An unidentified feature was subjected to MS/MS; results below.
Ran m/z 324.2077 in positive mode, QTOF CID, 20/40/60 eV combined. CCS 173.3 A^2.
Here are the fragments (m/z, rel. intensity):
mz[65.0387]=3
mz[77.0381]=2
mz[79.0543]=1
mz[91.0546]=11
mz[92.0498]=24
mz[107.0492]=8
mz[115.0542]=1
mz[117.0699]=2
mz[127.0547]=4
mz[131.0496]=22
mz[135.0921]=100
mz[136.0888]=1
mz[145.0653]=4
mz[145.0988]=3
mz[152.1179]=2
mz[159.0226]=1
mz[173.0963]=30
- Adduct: [M+H]+
- Chemical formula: C20H25N3O
- Groups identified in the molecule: secondary amine; aniline nitrogen; benzene ring; pyridine
- What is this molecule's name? 3-[({3,4-dihydrospiro[1-benzopyran-2,1'-cyclobutan]-4-yl}amino)methyl]-N,N-dimethylpyridin-2-amine
- Translate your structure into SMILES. c1ccnc(N(C)C)c1CNC1CC2(CCC2)Oc2ccccc21
